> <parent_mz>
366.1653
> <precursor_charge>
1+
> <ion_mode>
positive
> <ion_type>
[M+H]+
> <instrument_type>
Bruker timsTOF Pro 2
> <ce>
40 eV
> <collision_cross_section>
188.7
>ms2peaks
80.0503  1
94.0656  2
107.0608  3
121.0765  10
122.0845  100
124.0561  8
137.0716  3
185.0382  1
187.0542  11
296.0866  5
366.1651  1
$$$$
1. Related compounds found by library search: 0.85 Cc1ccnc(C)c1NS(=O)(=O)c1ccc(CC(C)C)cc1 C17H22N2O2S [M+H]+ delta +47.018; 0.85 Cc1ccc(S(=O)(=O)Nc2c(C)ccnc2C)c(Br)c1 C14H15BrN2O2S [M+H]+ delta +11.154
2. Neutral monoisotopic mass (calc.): 365.1573
3. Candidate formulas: C17H23N3O6 (-1.8 ppm), C18H24FN3O2S (+1.9 ppm), C23H21F2NO (-3.0 ppm), C20H22F3NO2 (-6.1 ppm); 71 CHNOPSFCl formulas within 10 ppm
4. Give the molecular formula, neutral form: C18H24FN3O2S
5. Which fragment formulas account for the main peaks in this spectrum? 296.0866 C13H15FN3O2S+, 124.0561 C7H7FN+, 121.0765 C7H9N2+
6. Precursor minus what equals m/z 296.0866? C5H10
7. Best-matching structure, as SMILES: CN(C)c1ccc(S(=O)(=O)N(CC(C)(C)C)c2ccc(F)cc2)cn1
